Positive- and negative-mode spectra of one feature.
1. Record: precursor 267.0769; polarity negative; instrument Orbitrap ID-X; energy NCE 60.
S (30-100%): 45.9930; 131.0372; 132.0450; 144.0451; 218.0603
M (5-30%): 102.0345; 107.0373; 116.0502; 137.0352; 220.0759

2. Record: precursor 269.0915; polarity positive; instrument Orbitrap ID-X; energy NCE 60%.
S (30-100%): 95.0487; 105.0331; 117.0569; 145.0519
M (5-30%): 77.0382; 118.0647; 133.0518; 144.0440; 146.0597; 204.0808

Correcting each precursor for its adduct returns 268.0842 from 267.0769 as [M-H]-; 268.0842 from 269.0915 as [M+H]+.
So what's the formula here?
C15H12N2O3
Product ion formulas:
from the [M-H]- precursor, 144.0451 C9H6NO-; 132.0450 C8H6NO-; 131.0372 C8H5NO-; 116.0502 C8H6N-; 45.9930 NO2-
Which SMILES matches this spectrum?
c1ccc(NC=CC(=O)c2ccccc2)cc1[N+](=O)[O-]
